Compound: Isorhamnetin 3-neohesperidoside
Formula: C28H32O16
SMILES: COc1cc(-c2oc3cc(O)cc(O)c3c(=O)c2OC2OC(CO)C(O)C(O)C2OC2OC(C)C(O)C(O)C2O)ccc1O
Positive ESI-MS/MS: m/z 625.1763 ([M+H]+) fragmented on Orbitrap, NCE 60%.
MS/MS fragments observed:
strong (>30%): 71.0488 85.0280 153.0179 302.0421 317.0659
medium (5-30%): 57.0332 61.0281 69.0331 81.0333 97.0280 139.0387 151.0385 229.0496 246.0526 257.0444 274.0475 285.0396
weak (<5%): 109.0283 273.0388
